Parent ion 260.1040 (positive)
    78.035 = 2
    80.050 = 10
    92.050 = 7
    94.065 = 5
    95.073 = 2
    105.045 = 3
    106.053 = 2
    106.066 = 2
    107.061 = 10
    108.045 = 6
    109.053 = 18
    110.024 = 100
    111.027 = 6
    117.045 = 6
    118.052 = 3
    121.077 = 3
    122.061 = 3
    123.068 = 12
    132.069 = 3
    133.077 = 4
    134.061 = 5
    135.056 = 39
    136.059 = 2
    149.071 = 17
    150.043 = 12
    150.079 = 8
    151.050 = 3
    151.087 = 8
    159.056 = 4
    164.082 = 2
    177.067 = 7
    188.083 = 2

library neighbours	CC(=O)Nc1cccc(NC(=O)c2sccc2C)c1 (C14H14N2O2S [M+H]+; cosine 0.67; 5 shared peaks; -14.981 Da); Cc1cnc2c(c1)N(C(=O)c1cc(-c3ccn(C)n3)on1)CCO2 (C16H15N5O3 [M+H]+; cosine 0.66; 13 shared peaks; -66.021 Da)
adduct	[M+H]+
candidate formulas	C6H19ClN5O2P (+0.9 ppm), C13H13N3O3 (+4.0 ppm), C11H15F2N3S (+4.8 ppm), C10H17N3O3S (-9.0 ppm); 22 CHNOPSFCl formulas within 10 ppm
formula	C13H13N3O3
fragments	150.043 C7H6N2O2+; 149.071 C8H9N2O+; 135.056 C7H7N2O+; 123.068 C7H9NO+; 110.024 C5H4NO2+; 109.053 C6H7NO+; 107.061 C6H7N2+; 80.050 C5H6N+
name	5-methyl-3-{7-methyl-1H,2H,3H-pyrido[2,3-b][1,4]oxazine-1-carbonyl}-1,2-oxazole
smiles	Cc1cnc2c(c1)N(C(=O)c1cc(C)on1)CCO2
instrument	Bruker timsTOF Pro 2
collision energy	40 eV
ccs	157.0
